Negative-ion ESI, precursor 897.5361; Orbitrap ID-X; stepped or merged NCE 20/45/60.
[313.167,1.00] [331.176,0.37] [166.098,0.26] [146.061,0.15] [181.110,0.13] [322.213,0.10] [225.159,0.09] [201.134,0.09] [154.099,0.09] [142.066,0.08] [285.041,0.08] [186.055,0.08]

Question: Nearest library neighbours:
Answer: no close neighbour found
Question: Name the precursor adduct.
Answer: [M-H]-
Question: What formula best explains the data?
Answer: C48H70N10O7
Question: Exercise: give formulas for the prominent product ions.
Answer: 322.213 C17H28N3O3-; 313.167 C17H21N4O2-; 154.099 C7H12N3O-
Question: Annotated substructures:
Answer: amide, primary amine, benzene ring, indole, pyrrolidine
Question: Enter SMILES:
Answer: c1[nH]c2ccccc2c1CC(NC(=O)C(Cc1ccccc1)NC(=O)C1CCCN1C(=O)C1CCCN1C(=O)C(NC(=O)C(N)CC(C)C)C(C)CC)C(=O)NC(CCCCN)C(N)=O
